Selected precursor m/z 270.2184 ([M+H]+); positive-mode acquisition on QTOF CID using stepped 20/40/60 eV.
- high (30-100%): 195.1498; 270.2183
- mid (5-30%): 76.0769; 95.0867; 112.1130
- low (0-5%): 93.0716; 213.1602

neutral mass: 269.2103
formula: C14H27N3O2
groups: alcohol; tertiary amine; urea
smiles: CN(CCO)C1(CNC(=O)NC2CC2)CCCCC1
